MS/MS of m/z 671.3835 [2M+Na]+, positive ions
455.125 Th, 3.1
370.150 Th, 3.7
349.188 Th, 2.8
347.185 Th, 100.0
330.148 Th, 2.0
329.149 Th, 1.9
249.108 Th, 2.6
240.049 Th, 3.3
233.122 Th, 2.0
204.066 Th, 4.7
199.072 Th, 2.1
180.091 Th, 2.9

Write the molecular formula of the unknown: C16H25FN4O2
Rings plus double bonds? 6
Annotated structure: CC(C)C(O)CC(=O)N(C)CC1CC(F)CN1c1ccncn1
Instrument: Bruker timsTOF Pro 2
Collision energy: 60 eV
CCS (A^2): 244.1
